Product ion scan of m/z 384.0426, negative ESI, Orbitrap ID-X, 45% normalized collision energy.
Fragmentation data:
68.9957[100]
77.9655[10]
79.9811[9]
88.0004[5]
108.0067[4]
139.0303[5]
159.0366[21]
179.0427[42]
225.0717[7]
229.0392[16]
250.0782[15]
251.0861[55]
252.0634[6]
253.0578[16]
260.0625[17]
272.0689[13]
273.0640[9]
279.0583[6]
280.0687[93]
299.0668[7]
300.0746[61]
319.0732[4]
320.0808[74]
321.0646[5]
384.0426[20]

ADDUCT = [M-H]-
FORMULA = C16H11F4N3O2S
SMILES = NS(=O)(=O)c1ccc(-n2nc(C(F)(F)F)cc2-c2ccc(F)cc2)cc1
NAME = Mavacoxib
